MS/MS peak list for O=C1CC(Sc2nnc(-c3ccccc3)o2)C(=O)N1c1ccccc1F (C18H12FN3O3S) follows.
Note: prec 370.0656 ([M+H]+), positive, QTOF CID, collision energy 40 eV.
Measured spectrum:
strong (>30%): 136.022 145.040 [C8H5N2O+] 164.051 [C9H7FNO+] 192.046 [C10H7FNO2+]
medium (5-30%): 77.039 105.034 109.011 144.045 150.036 [C8H5FNO+] 172.040 179.028 [C8H7N2OS+]
weak (<5%): 104.050 [C7H6N+] 110.041 [C6H5FN+] 117.047 138.035 [C7H5FNO+] 147.052
